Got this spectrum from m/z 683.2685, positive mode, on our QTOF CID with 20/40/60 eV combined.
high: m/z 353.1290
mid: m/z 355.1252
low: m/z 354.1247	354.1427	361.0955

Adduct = [2M+Na]+
Formula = C18H22N2O2S
Precursor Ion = C36H44N4NaO4S2+
